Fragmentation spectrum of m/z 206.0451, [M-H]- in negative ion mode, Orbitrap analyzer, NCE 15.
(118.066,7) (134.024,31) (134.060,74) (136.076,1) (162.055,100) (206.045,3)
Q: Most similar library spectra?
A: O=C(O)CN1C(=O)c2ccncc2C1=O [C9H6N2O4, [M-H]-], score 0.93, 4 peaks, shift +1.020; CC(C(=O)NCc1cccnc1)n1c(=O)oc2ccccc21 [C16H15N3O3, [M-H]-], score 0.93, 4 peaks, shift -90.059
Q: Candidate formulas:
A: C5H10ClN5O2 (+0.4 ppm), C5H9F4NO3 (+2.5 ppm), C11H10FNS (+2.8 ppm), C10H9NO4 (-3.8 ppm); 5 CHNOPSFCl formulas within 5 ppm
Q: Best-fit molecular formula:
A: C10H9NO4
Q: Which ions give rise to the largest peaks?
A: 162.055 C9H8NO2-, 134.060 C8H8NO-, 134.024 C7H4NO2-, 118.066 C8H8N-
Q: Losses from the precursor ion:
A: CO2 (carbon dioxide) to 162.055
Q: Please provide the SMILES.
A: CC(C(=O)O)n1c(=O)oc2ccccc21
